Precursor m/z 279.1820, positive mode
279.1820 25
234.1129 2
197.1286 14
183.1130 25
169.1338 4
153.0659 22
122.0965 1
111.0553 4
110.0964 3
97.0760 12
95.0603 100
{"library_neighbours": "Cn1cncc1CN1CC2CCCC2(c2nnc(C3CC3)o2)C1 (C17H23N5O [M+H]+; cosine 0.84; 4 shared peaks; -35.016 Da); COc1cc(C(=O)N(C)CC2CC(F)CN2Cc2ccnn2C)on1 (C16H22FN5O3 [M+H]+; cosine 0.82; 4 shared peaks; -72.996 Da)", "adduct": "[M+H]+", "formula": "C14H22N4O2", "groups": "amide; secondary amine; pyrrolidine; imidazole", "smiles": "Cn1ccnc1COCC(=O)NC12CCCC1NCC2", "name": "2-[(1-methyl-1H-imidazol-2-yl)methoxy]-N-{octahydrocyclopenta[b]pyrrol-3a-yl}acetamide", "instrument": "Orbitrap ID-X", "collision_energy": "NCE 30"}
